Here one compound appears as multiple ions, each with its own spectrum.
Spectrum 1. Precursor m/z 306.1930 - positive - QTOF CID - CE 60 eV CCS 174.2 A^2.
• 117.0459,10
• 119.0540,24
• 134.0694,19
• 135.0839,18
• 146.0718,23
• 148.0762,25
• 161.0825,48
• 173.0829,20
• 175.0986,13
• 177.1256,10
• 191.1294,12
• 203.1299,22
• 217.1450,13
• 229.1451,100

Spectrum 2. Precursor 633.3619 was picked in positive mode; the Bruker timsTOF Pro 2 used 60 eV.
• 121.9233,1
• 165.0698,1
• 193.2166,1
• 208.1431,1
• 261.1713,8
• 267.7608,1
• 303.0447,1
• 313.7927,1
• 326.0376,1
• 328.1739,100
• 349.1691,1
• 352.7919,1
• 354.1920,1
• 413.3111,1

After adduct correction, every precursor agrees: 305.1857 from 306.1930 as [M+H]+; 305.1863 from 633.3619 as [2M+Na]+.
Q: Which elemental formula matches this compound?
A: C15H23N5O2
Q: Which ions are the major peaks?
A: from the [2M+Na]+ precursor, 328.1739 C15H23N5NaO2+, 261.1713 C14H21N4O+
Q: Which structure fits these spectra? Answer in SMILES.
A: N1(c2cc(N3CCCCC3)ncn2)CC(OC)CC1C(N)=O
